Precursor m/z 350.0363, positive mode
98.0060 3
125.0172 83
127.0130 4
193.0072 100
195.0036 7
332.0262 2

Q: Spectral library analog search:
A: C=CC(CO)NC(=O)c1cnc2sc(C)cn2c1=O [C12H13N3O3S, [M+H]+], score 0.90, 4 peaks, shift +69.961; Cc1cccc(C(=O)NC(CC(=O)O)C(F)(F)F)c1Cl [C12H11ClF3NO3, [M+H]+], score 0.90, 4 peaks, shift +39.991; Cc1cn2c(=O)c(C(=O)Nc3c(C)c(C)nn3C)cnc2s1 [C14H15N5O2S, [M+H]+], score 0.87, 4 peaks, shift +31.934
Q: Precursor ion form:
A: [M+H]+
Q: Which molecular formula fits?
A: C15H12ClN3O3S
Q: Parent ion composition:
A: C15H13ClN3O3S+
Q: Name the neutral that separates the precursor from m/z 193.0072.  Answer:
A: C7H8ClNO
Q: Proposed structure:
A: Cc1cn2c(=O)c(C(=O)Nc3cc(Cl)cc(C)c3O)cnc2s1
Q: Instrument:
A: Bruker timsTOF Pro 2
Q: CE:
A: 40 eV
Q: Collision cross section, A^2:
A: 176.5
